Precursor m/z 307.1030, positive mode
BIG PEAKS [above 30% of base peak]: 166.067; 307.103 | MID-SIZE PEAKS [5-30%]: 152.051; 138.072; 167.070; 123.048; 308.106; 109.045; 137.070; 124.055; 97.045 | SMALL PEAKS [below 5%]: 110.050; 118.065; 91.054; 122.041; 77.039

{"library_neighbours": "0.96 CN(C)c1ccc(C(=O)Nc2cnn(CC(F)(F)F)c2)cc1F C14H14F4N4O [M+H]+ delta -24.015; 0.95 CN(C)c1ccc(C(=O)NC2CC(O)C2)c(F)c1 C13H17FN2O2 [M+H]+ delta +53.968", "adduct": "[M+H]+", "formula": "C14H15FN4OS", "precursor_ion": "C14H16FN4OS+", "fragments": "166.067 C9H9FNO+, 152.051 C8H7FNO+, 138.072 C8H9FN+, 123.048 C7H6FN+, 109.045 C7H6F+", "smiles": "CN(C)c1ccc(C(=O)Nc2nnc(C3CC3)s2)cc1F", "instrument": "Bruker timsTOF Pro 2", "collision_energy": "stepped 20/40/60 eV", "ccs": "172.3"}
